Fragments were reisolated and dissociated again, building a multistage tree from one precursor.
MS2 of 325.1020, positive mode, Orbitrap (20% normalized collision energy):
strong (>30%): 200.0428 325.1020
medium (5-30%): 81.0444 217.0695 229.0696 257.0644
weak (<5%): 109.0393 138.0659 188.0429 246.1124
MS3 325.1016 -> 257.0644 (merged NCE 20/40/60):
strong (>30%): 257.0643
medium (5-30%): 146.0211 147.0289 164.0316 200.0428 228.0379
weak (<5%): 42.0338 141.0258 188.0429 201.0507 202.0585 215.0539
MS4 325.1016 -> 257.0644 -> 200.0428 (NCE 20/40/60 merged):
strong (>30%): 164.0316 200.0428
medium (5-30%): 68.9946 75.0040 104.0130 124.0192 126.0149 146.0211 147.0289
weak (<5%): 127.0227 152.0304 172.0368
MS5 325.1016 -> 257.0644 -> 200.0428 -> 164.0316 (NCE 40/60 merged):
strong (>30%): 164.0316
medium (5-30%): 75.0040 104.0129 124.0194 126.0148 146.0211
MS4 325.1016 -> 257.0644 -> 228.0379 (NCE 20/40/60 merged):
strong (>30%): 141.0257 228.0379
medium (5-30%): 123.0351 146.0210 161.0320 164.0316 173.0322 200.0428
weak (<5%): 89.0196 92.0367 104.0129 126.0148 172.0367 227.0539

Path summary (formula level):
C13H12F3N6O+ -(C3H4N2)-> C10H8F3N4O+ -(C2H3NO)-> C8H5F3N3+
C13H12F3N6O+ -(C3H4N2)-> C10H8F3N4O+ -(CH3N)-> C9H5F3N3O+
Q: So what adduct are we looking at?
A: [M+H]+
Q: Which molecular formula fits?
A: C13H11F3N6O
Q: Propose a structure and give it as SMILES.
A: O=C(Cn1ccnc1)NCc1nnc2cc(C(F)(F)F)ccn12
